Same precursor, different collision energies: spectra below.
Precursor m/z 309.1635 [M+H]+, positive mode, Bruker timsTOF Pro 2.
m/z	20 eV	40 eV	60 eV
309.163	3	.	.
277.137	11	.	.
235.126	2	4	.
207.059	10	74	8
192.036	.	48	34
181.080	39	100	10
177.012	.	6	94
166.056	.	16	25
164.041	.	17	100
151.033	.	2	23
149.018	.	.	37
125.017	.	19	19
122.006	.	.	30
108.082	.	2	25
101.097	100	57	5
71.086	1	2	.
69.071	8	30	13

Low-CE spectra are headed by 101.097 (C6H13O+); high-CE spectra are headed by 164.041 (C8H8N2S+).
fragments: 277.137 C15H21N2OS+, 207.059 C10H11N2OS+, 192.036 C9H8N2OS+, 181.080 C9H13N2S+, 177.012 C8H5N2OS+, 166.056 C8H10N2S+, 164.041 C8H8N2S+, 151.033 C7H7N2S+
formula: C16H24N2O2S
smiles: CCC(C)C(OC)C(=O)Nc1cc(C(C)(C)C)sc1C#N
